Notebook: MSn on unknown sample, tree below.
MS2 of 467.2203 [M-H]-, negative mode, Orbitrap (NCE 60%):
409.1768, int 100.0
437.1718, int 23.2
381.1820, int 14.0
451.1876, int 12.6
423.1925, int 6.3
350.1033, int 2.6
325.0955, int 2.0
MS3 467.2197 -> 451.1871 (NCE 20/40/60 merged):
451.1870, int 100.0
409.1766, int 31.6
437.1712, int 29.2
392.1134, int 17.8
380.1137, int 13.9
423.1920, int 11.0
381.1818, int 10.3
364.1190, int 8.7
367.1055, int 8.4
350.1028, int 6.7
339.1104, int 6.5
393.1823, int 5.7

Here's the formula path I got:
C27H27N6O2- -(CH4)-> C26H23N6O2-
Question: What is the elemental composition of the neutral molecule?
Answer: C27H28N6O2
Question: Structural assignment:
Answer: c12cc(N3CCN(C)CC3)ccc1nc(-c1ccc3nc(-c4ccc(OC)c(OC)c4)[nH]c3c1)[nH]2
